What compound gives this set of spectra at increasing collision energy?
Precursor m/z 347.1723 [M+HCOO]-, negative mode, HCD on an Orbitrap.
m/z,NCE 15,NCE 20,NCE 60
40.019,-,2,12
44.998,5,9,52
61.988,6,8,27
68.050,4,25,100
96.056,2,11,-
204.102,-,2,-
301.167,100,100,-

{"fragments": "301.167 C16H21N4O2-, 96.056 C4H6N3-, 40.019 C2H2N-", "formula": "C16H22N4O2", "smiles": "CCn1nncc1C(=O)NC(C)c1ccc(OC(C)C)cc1", "name": "1-ethyl-N-{1-[4-(propan-2-yloxy)phenyl]ethyl}-1H-1,2,3-triazole-5-carboxamide"}
